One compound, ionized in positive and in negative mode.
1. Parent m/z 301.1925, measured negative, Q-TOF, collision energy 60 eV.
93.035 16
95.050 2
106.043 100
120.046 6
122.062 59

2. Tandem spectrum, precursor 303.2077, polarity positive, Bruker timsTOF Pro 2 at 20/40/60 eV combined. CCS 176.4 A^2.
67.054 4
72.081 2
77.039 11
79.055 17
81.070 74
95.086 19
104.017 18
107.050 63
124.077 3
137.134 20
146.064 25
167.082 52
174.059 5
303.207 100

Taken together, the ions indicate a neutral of 302.1998 from 301.1925 as [M-H]-, 302.2004 from 303.2077 as [M+H]+.
- Determine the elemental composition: C18H26N2O2
- Which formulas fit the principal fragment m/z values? from the [M+H]+ precursor, 167.082 C8H11N2O2+; 137.134 C10H17+; 107.050 C7H7O+; 95.086 C7H11+; 81.070 C6H9+
- Top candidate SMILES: CC1(C)C2CCC1(C)C(NC(=O)NCc1cccc(O)c1)C2
- Any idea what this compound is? 1-[(3-hydroxyphenyl)methyl]-3-{1,7,7-trimethylbicyclo[2.2.1]heptan-2-yl}urea
